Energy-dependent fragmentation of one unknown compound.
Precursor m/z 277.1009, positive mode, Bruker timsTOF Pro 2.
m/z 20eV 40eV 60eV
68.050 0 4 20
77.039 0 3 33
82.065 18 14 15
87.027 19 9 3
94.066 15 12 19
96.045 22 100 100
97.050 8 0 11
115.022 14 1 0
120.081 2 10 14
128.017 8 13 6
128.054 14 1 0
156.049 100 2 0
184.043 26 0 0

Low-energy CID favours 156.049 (C7H10NOS+), whereas high-energy CID favours 96.045 (C5H6NO+).
1. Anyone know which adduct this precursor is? [M+H]+
2. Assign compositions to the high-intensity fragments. 184.043 C8H10NO2S+, 156.049 C7H10NOS+, 128.054 C6H10NS+, 128.017 C5H6NOS+, 120.081 C8H10N+, 96.045 C5H6NO+, 94.066 C6H8N+, 87.027 C4H7S+
3. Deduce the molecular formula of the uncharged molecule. C14H16N2O2S
4. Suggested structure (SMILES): Cc1cc(CSC(C)C(=O)Nc2ccccc2)on1
